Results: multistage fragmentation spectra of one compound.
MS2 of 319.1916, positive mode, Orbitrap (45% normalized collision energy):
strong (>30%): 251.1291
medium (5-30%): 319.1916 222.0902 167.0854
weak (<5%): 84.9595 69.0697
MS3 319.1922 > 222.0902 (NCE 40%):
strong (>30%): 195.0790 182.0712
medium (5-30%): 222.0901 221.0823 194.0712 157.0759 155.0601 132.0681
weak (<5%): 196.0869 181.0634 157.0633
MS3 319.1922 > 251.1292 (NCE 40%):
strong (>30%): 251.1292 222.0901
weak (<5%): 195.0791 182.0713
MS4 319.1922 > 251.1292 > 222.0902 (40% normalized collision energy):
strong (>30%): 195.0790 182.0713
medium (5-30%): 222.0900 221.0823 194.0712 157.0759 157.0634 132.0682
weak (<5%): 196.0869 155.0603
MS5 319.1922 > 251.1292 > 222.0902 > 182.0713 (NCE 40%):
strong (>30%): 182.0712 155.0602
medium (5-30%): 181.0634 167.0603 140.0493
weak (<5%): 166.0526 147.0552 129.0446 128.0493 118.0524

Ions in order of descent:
C20H23N4+ -(C7H13)-> C13H10N4+
C20H23N4+ -(C5H8)-> C15H15N4+ -(C2H5)-> C13H10N4+ -(C2H2N)-> C11H8N3+
Q: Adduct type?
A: [M+H]+
Q: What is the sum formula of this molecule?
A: C20H22N4
Q: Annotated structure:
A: CCCc1cc(NC2CCCC2)n2c(nc3ccccc32)c1C#N
